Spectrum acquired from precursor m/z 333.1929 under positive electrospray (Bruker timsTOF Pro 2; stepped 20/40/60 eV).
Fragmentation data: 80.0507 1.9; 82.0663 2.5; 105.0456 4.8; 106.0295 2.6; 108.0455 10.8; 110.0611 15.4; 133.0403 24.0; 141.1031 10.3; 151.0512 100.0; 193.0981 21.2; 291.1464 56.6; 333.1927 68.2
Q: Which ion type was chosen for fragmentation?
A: [M+H]+
Q: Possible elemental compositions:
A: C17H24N4O3 (+2.4 ppm), C13H28F3N2O2P (+4.7 ppm), C16H28O7 (+6.4 ppm); 25 CHNOPSFCl formulas within 10 ppm
Q: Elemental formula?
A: C17H24N4O3
Q: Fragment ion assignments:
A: 291.1464 C14H19N4O3+, 193.0981 C10H13N2O2+, 151.0512 C7H7N2O2+, 141.1031 C7H13N2O+, 133.0403 C7H5N2O+, 110.0611 C6H8NO+, 108.0455 C6H6NO+, 105.0456 C6H5N2+
Q: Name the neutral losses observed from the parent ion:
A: C3H6 (propene) to 291.1464
Q: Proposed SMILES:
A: CCCOc1ccc(CNC(=O)N(C)Cc2c(C)noc2C)cn1
